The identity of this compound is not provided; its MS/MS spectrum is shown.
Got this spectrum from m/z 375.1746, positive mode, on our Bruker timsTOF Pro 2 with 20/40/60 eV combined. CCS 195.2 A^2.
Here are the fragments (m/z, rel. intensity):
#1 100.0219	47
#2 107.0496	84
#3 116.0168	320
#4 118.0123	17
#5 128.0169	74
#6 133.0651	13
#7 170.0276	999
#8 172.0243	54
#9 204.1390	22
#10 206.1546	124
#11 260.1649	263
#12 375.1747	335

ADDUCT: [M+H]+
NEUTRAL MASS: 374.1664
PRECURSOR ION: C20H27N2O3S+
FORMULA: C20H26N2O3S
GROUPS: amide, phenol, benzene ring, piperidine, thiazole
SMILES: Cc1csc(=O)n1CCC(=O)N1CCC(CCc2ccc(O)cc2)CC1
